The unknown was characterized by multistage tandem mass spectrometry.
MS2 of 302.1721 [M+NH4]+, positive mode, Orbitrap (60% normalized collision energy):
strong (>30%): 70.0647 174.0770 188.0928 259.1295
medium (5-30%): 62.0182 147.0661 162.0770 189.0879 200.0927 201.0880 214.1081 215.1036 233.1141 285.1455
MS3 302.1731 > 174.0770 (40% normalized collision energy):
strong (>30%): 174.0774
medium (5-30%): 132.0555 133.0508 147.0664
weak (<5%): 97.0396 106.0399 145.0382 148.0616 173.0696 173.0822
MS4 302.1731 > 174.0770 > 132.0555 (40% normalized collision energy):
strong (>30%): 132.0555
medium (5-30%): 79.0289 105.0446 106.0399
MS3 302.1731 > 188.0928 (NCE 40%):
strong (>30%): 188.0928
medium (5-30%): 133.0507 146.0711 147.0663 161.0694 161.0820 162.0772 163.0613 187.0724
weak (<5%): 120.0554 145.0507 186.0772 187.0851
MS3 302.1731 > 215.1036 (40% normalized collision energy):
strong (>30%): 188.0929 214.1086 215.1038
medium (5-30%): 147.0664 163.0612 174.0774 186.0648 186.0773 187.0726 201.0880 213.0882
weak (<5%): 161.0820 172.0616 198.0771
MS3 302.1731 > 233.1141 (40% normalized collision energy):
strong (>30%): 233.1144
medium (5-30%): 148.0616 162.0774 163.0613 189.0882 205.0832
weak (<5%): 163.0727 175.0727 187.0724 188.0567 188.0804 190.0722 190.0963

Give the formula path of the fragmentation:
C14H20N7O+ -(C6H12N2O)-> C8H8N5+ -(CH2N2)-> C7H6N3+
1. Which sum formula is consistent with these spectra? C14H16N6O
2. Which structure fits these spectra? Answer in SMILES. Cn1ncc2c(Nc3ccccc3)nc(NCCO)nc21
